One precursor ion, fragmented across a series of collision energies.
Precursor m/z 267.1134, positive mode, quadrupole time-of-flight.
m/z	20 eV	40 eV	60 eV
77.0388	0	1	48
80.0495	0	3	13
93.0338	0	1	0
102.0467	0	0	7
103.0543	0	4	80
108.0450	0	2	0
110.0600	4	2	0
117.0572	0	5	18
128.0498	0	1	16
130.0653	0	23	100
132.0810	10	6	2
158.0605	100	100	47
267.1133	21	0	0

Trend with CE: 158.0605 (C10H8NO+) dominant early, 130.0653 (C9H8N+) dominant late.
Precursor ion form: [M+H]+. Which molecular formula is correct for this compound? C16H14N2O2. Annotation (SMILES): Cc1[nH]c2ccccc2c1C(=O)Nc1ccccc1O.
